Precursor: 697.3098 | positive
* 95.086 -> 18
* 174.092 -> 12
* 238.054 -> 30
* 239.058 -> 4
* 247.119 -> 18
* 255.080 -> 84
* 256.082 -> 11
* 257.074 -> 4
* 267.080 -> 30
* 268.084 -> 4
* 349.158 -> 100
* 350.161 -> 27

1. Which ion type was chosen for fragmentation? [2M+H]+
2. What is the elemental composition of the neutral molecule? C18H24N2O3S
3. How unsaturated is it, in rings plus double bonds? 8
4. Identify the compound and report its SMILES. CC(=O)N1CCCc2ccc(S(=O)(=O)NCC3CC=CCC3)cc21
5. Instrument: Bruker timsTOF Pro 2
6. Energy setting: 40 eV
7. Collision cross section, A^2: 263.5
